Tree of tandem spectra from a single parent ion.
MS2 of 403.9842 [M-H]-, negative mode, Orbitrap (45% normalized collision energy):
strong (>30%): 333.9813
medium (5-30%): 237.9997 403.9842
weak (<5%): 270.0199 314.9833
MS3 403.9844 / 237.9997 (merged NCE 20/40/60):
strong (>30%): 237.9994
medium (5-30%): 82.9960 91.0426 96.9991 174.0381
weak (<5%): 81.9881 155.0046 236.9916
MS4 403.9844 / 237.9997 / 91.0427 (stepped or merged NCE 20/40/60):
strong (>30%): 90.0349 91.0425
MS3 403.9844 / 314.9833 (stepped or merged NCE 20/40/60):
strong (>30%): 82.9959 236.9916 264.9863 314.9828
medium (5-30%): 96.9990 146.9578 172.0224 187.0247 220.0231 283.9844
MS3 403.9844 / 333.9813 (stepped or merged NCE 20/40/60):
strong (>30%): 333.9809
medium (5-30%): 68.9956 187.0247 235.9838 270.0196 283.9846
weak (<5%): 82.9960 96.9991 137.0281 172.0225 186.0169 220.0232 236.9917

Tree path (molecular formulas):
C13H8F6NO3S2-, minus C3F6O gives C10H8NO2S2-, minus C4H3O2S2 gives C6H5N-
Q: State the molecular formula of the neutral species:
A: C13H9F6NO3S2
Q: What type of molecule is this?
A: Benzene and substituted derivatives / Sulfanilides
Q: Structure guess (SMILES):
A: O=S(=O)(Nc1ccc(C(O)(C(F)(F)F)C(F)(F)F)cc1)c1cccs1
